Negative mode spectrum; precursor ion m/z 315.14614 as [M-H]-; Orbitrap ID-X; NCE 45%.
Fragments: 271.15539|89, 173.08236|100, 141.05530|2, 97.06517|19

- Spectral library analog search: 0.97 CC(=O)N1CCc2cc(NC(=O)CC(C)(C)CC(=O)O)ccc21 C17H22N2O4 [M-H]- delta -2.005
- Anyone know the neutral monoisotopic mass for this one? 316.1535
- Candidate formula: C16H20N4O3
- What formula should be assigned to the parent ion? C16H19N4O3-
- Give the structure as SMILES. Cn1cnnc1-c1cccc(NC(=O)CC(C)(C)CC(=O)O)c1
